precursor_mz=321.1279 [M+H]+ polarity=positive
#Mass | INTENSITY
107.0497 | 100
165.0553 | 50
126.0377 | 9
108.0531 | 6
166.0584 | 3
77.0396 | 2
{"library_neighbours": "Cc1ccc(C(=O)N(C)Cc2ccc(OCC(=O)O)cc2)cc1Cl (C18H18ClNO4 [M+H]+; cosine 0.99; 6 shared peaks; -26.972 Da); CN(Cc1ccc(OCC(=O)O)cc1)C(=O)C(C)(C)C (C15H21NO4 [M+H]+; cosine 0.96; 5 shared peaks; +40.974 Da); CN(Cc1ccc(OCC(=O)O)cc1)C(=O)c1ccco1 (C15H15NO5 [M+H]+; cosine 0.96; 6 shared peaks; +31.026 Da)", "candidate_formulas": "C16H20N2O3S (+3.6 ppm), C11H21ClN6OS (+6.3 ppm), C12H24Cl2F2N2O (-8.6 ppm); 57 CHNOPSFCl formulas within 10 ppm", "formula": "C16H20N2O3S", "diagnostic_ions": "107.0497 = hydroxybenzyl, 77.0396 = phenyl", "smiles": "CCc1nc(CN(C)Cc2ccc(OCC(=O)O)cc2)cs1", "name": "2-[4-({[(2-ethyl-1,3-thiazol-4-yl)methyl](methyl)amino}methyl)phenoxy]acetic acid", "instrument": "Bruker timsTOF Pro 2", "collision_energy": "40 eV"}
